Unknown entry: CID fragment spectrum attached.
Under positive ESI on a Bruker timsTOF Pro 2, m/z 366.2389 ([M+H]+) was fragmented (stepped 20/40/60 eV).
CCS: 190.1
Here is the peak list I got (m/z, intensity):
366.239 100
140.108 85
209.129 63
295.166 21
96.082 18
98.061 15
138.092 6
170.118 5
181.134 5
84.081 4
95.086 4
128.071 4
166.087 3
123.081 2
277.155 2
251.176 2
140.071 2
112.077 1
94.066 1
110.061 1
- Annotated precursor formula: C19H32N3O4+
- Which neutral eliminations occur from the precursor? C4H9N (pyrrolidine) to 295.166
- Are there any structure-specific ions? 84.081 = tetrahydropyridinium (piperidine type)
- Elemental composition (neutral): C19H31N3O4
- How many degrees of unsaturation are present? 6
- Which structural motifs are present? carboxylic acid; amide; urea; piperidine; pyrrolidine
- Annotation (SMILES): O=C(O)CCC1CCCN(C(=O)C2CCCN(C(=O)N3CCCC3)C2)C1
